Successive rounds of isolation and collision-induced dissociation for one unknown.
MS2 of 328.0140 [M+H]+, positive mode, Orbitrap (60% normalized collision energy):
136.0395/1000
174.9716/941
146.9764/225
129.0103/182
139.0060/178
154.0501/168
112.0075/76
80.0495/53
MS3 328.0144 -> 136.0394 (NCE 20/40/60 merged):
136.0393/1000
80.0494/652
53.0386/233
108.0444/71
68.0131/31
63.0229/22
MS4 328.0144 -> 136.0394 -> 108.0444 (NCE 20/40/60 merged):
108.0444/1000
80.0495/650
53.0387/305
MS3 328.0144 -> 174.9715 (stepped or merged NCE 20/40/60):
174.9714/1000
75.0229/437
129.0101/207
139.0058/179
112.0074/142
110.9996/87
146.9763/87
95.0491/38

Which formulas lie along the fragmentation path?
C14H12Cl2NO4+ -(C7H6Cl2O2)-> C7H6NO2+ -(CO)-> C6H6NO+
C14H12Cl2NO4+ -(C7H7NO3)-> C7H5Cl2O+
- Identify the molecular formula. C14H11Cl2NO4
- Can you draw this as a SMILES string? O=C(O)c1ccc(NCc2cc(Cl)cc(Cl)c2O)cc1O
